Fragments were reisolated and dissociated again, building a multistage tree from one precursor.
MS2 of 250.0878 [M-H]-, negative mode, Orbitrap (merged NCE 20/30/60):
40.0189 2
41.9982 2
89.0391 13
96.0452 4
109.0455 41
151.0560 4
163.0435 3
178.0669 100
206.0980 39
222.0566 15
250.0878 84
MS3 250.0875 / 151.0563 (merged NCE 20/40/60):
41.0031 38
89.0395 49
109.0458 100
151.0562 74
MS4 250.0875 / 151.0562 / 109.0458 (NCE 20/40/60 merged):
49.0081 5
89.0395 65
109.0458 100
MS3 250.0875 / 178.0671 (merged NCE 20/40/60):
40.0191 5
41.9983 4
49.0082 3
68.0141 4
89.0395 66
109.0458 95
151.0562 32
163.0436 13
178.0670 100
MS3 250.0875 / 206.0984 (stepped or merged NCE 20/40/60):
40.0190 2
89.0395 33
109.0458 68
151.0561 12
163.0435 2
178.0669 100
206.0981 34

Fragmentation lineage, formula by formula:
C13H13FNO3-, minus C3H4O2 gives C10H9FNO-
C13H13FNO3-, minus CO2 gives C12H13FNO-
Question: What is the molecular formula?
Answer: C13H14FNO3
Question: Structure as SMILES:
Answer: O=C(NC1(C(=O)O)CCC1)c1cc(C)cc(F)c1
